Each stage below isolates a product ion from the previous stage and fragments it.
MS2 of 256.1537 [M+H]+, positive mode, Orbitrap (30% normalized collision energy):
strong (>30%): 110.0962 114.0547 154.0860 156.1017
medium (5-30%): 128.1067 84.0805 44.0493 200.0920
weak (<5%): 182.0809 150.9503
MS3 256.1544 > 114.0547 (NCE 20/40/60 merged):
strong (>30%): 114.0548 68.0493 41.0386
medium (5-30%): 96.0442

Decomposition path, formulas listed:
C13H22NO4+ -(C8H14O2)-> C5H8NO2+
Empirical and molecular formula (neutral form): C13H21NO4
Predicted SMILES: C=CCC1(C(=O)O)CCCN1C(=O)OC(C)(C)C
